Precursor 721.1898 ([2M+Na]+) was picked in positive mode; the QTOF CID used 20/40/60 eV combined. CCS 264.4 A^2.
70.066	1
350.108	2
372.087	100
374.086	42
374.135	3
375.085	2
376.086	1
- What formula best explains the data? C17H17ClFN3O2
- Predicted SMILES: CNC(=O)c1cc(N2CCOC(c3ccc(F)c(Cl)c3)C2)ccn1
